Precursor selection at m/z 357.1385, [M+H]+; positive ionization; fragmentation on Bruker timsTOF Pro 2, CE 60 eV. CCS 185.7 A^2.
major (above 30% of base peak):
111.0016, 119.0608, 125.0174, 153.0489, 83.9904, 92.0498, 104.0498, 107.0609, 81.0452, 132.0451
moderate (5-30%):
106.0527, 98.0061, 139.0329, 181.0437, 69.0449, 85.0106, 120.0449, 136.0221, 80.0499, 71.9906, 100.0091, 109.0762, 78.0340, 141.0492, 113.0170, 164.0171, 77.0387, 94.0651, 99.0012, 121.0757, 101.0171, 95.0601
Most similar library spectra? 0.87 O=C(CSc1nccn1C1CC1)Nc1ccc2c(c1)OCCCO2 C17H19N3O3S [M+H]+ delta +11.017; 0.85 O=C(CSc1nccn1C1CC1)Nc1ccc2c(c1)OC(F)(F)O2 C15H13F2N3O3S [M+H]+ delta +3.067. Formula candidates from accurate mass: C11H20N10S2 (-0.4 ppm), C18H20N4O2S (+1.5 ppm), C11H17FN10OS (+5.8 ppm), C12H20ClF3N6O (-7.6 ppm), C23H20N2S (-9.8 ppm); 84 CHNOPSFCl formulas within 10 ppm. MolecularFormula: C18H20N4O2S. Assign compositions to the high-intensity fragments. 125.0174 C5H5N2S+; 119.0608 C7H7N2+; 111.0016 C4H3N2S+. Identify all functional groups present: amide, thioether, benzene ring, imidazole. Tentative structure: O=C(CSc1nccn1C1CC1)Nc1cccc(C(=O)NC2CC2)c1.
